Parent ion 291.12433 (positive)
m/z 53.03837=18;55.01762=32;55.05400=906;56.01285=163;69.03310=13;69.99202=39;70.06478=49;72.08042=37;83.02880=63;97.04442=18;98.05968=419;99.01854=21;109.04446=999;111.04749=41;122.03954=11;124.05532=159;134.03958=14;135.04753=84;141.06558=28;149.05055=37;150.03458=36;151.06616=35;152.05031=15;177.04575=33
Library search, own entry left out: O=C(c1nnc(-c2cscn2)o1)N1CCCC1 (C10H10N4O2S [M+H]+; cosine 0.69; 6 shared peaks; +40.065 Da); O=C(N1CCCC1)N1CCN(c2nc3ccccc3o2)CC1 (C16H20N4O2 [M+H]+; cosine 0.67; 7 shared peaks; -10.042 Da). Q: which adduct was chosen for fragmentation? [M+H]+. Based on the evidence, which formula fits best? C14H15FN4O2. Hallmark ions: 109.04446 = fluorobenzyl; 70.06478 = pyrrolinium (proline/pyrrolidine immonium). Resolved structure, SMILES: c1cc(F)ccc1Cc1noc(NC(=O)N2CCCC2)n1. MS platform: Orbitrap ID-X. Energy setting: 60% (normalized).
